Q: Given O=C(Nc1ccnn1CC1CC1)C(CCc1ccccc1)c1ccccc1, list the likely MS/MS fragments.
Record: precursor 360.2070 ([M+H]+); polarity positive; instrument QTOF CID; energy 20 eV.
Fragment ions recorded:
[mz:360.2078 int:100, mz:306.1606 int:80, mz:138.1029 int:17, mz:117.0703 int:9, mz:84.0561 int:6, mz:91.0548 int:3, mz:318.1610 int:3, mz:207.1172 int:3, mz:288.1507 int:2, mz:342.1977 int:2, mz:145.1015 int:2]
